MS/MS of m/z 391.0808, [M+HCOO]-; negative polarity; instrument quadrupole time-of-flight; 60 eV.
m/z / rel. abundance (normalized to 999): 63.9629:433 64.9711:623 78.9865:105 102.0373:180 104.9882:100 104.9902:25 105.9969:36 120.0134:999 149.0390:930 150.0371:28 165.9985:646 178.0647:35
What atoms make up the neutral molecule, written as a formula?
C14H19FN2O3S2
Structural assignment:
O=C(Cc1ccc(F)cc1)NCCS(=O)(=O)N1CCSCC1
